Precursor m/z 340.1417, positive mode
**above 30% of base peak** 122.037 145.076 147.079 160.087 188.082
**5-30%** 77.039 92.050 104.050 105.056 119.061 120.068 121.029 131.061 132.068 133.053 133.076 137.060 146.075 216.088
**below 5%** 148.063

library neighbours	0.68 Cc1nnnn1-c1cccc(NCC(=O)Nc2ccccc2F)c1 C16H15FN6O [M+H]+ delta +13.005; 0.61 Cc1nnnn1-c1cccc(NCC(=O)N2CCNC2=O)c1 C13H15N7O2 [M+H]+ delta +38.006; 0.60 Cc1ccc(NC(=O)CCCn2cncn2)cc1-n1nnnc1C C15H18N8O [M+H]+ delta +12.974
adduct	[M+H]+
formula	C17H17N5O3
fragments	121.029 C7H5O2+; 104.050 C7H6N+; 92.050 C6H6N+
smiles	COc1ccccc1OCC(=O)Nc1cccc(-n2nnnc2C)c1
instrument	Bruker timsTOF Pro 2
collision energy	40 eV
ccs	188.7
